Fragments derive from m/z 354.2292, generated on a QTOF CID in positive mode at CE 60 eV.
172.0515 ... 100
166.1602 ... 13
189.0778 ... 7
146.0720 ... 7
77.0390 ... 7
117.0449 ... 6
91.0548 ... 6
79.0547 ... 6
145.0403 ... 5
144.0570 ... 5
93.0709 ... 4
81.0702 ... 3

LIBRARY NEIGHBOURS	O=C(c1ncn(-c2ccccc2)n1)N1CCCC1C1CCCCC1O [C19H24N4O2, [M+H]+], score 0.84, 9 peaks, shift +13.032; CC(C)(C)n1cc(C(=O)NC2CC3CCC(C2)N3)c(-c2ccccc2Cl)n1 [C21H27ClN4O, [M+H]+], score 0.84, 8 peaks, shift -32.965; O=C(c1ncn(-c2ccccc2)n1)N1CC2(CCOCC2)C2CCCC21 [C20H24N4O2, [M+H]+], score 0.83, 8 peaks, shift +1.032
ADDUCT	[M+H]+
FORMULA	C20H27N5O
PRECURSOR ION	C20H28N5O+
RDBE	10
SMILES	CN1CCC2(CCC(NC(=O)c3cnn(-c4cccnc4)c3)CC2)CC1
